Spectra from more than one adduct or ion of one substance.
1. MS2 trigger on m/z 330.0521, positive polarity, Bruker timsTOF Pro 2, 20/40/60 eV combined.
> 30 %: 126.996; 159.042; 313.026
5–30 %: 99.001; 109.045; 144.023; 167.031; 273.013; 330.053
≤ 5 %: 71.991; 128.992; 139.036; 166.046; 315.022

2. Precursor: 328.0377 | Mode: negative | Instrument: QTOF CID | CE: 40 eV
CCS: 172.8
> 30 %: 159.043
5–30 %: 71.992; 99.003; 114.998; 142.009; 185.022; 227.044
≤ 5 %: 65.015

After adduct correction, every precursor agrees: 329.0448 from 330.0521 as [M+H]+, 329.0450 from 328.0377 as [M-H]-.
Formula: C13H10F3N3O2S
Fragments: from the [M-H]- precursor, 185.022 C9H4F3O-, 159.043 C8H6F3-
Smiles: FC(F)(F)c1cccc(CC(=O)Nc2nc(C(N)=O)cs2)c1
